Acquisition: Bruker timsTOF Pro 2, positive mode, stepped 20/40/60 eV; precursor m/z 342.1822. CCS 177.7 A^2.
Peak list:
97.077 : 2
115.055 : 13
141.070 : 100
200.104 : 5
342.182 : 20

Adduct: [M+H]+
Neutral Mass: 341.1739
Precursor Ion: C19H24N3O3+
Fragments: 200.104 C8H14N3O3+, 141.070 C11H9+
Formula: C19H23N3O3
Name: 2-(2-{4-[(naphthalen-1-yl)methyl]piperazin-1-yl}acetamido)acetic acid
Smiles: O=C(O)CNC(=O)CN1CCN(Cc2cccc3ccccc23)CC1
